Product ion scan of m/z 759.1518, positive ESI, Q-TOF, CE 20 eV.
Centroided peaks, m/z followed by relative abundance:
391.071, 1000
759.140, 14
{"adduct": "[2M+Na]+", "formula": "C17H15F3N2O2S"}
